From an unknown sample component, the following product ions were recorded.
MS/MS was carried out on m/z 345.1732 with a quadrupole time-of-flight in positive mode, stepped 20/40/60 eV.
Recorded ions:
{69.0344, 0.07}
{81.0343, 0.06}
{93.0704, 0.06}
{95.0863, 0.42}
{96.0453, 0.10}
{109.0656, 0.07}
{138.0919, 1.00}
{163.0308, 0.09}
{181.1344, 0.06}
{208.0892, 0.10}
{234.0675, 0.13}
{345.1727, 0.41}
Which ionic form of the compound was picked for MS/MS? [M+H]+
Candidate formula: C18H21FN4O2
functional_groups: urea; benzene ring; piperidine; pyrrolidine; aryl fluoride
Tentative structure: CC(NC(=O)N1CC2C(C1)C2(C)C)c1nc(-c2cccc(F)c2)no1
